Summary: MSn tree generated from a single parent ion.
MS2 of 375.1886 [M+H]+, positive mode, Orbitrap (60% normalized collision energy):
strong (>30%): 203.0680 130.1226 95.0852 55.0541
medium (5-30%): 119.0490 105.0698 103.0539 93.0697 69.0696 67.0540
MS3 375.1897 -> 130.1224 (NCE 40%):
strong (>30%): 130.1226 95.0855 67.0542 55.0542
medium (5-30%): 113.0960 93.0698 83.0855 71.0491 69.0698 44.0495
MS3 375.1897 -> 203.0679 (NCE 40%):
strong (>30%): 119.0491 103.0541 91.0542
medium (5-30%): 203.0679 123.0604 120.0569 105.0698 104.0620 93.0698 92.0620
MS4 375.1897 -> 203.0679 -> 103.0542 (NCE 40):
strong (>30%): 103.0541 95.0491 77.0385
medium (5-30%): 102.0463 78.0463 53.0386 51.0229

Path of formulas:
C18H26F3N2O3+ -(C11H10F3NO2)-> C7H16NO+
C18H26F3N2O3+ -(C8H16N2O2)-> C10H10F3O+ -(C2H3F3O)-> C8H7+
- Which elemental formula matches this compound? C18H25F3N2O3
- Please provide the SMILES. CC(CC1CCOC1)NC(=O)NCc1ccc(COCC(F)(F)F)cc1
